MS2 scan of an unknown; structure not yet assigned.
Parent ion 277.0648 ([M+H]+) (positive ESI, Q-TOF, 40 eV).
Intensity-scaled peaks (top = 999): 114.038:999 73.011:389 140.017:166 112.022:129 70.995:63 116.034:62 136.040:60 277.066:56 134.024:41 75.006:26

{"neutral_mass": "276.0569", "precursor_ion": "C13H13N2O3S+", "fragments": "140.017 C6H6NOS+; 136.040 C7H6NO2+; 134.024 C7H4NO2+; 114.038 C5H8NS+; 112.022 C5H6NS+", "formula": "C13H12N2O3S", "rdbe": "9", "groups": "amide, benzene ring, thiazole", "name": "N-(1,3-dioxaindan-5-yl)-2,4-dimethyl-1,3-thiazole-5-carboxamide", "smiles": "Cc1nc(C)c(C(=O)Nc2ccc3c(c2)OCO3)s1"}
